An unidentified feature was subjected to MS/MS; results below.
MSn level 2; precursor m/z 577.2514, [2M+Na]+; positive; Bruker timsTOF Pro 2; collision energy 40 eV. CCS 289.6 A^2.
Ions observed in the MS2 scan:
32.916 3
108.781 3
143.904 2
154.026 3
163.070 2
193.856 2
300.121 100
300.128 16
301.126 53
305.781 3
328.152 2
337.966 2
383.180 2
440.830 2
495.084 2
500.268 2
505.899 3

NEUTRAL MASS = 277.1314
PRECURSOR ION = C30H38N2NaO8+
FRAGMENTS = 300.121 C15H19NNaO4+
FORMULA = C15H19NO4
RDBE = 7
GROUPS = carboxylic acid; amide; benzene ring; pyrrolidine
SMILES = CCOc1ccc(CC(=O)N2CCC(C(=O)O)C2)cc1
